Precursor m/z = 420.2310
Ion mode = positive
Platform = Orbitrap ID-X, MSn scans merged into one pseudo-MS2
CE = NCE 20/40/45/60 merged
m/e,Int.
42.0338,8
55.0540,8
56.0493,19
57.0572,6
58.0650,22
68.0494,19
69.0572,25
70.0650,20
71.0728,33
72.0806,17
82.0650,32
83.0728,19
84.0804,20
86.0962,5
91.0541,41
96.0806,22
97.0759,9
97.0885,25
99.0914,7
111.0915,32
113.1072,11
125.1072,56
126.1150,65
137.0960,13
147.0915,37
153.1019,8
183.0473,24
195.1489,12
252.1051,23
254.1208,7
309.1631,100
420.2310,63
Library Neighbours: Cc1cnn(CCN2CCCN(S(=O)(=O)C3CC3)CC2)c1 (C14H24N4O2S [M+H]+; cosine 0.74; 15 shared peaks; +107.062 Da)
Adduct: [M+H]+
Formula: C22H33N3O3S
Diagnostic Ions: 91.0541 = benzyl/tropylium
Smiles: CCCc1ccc(S(=O)(=O)N2CCCN(C3CCN(CC4CC4)C3=O)CC2)cc1
Name: 1-(CYCLOPROPYLMETHYL)-3-[4-(4-PROPYLBENZENESULFONYL)-1,4-DIAZEPAN-1-YL]PYRROLIDIN-2-ONE
